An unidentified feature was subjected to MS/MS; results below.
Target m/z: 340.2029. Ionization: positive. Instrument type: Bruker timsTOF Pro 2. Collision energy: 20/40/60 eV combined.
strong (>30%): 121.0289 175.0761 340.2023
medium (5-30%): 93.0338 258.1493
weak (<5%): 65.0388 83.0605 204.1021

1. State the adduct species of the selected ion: [M+H]+
2. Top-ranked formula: C20H25N3O2
3. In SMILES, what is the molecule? Cc1nccn1C1CCCN(C(=O)c2ccc(OCC3CC3)cc2)C1
